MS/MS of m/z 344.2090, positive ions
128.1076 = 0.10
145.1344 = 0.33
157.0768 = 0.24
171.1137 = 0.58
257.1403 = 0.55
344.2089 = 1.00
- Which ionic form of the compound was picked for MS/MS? [M+H]+
- Neutral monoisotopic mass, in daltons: 343.2008
- Possible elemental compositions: C18H25N5O2 (+2.6 ppm), C15H31F2NO3S (+7.1 ppm), C12H30ClN5O4 (+9.0 ppm); 28 CHNOPSFCl formulas within 10 ppm
- Elemental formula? C18H25N5O2
- Which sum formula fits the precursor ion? C18H26N5O2+
- What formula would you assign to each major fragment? 257.1403 C14H17N4O+; 171.1137 C8H15N2O2+; 157.0768 C10H9N2+; 145.1344 C7H17N2O+; 128.1076 C7H14NO+
- Report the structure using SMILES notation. CC(CNC(=O)NCc1ccc(-c2ccn[nH]2)cc1)N1CCOCC1
- Instrument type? Bruker timsTOF Pro 2
- Energy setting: 20 eV
- Collision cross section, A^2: 183.6
